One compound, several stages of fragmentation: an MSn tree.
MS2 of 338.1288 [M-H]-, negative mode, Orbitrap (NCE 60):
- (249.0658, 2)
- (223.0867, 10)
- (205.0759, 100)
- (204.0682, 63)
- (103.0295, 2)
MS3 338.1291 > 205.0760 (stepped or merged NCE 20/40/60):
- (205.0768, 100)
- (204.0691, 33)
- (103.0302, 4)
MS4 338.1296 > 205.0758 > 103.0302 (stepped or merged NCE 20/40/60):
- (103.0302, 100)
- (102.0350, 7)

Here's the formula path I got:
C22H16N3O- -(C8H7NO)-> C14H9N2-
1. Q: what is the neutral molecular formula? C22H17N3O
2. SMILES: Cc1cccc(NC(=O)c2cc(-c3ccncc3)nc3ccccc23)c1
